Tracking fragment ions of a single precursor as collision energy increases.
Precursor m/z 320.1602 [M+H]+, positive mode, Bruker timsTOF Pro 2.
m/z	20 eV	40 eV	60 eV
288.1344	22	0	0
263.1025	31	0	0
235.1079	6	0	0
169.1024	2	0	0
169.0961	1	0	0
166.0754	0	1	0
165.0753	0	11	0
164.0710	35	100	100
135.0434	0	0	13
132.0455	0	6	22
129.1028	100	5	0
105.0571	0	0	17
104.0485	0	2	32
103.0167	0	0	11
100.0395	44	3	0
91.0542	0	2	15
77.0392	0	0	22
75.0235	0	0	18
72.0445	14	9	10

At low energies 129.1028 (C6H13N2O+) dominates the spectrum; 164.0710 (C9H10NO2+) does so at high energies.
FORMULA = C16H21N3O4
SMILES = N(C(=O)CN(C)C(=O)CNc1ccc(C(=O)OC)cc1)C1CC1
NAME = methyl 4-[({[(cyclopropylcarbamoyl)methyl](methyl)carbamoyl}methyl)amino]benzoate
